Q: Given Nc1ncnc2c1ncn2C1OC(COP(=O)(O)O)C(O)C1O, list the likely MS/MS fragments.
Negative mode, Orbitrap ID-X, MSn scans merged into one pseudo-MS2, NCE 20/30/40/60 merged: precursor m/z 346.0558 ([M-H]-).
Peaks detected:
62.9639 | 3 [O2P-]; 78.9587 | 100 [O3P-]; 92.0251 | 3; 96.9693 | 33 [H2O4P-]; 107.0360 | 9; 134.0467 | 35 [C5H4N5-]; 138.9798 | 2 [C2H4O5P-]; 150.9797 | 5 [C3H4O5P-]; 192.9901 | 2 [C5H6O6P-]; 211.0006 | 6 [C5H8O7P-]; 346.0547 | 58 [C10H13N5O7P-]
